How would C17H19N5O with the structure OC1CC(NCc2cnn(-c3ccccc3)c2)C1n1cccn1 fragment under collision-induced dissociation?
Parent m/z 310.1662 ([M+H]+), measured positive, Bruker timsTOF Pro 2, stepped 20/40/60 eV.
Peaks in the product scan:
productMz:77.039 relInt:6 id:C6H5+
productMz:104.051 relInt:3 id:C7H6N+
productMz:117.058 relInt:4
productMz:128.051 relInt:9 id:C9H6N+
productMz:130.066 relInt:9
productMz:142.053 relInt:3 id:C9H6N2+
productMz:157.077 relInt:100 id:C10H9N2+
CCS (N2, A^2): 178.1
